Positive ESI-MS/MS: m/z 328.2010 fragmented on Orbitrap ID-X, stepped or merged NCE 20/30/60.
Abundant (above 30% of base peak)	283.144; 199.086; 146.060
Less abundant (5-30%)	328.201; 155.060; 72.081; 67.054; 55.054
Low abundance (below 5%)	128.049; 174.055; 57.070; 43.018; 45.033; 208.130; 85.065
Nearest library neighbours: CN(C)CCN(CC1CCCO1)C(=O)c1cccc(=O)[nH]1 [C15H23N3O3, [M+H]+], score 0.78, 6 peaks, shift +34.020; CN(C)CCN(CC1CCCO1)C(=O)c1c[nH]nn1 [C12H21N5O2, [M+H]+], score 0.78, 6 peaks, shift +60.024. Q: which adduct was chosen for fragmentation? [M+H]+. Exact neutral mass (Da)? 327.1947. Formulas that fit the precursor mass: C14H25F4N3O (+1.1 ppm), C9H23F2N9O2 (-1.7 ppm), C19H25N3O2 (-2.9 ppm); 13 CHNOPSFCl formulas within 5 ppm. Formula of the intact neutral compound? C19H25N3O2. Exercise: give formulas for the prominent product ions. 283.144 C17H19N2O2+, 199.086 C12H11N2O+, 155.060 C10H7N2+. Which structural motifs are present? amide; tertiary amine; benzene ring; pyridine. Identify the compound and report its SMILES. C(CN(C(=O)c1ccc2ccccc2n1)C1CCOCC1)N(C)C.
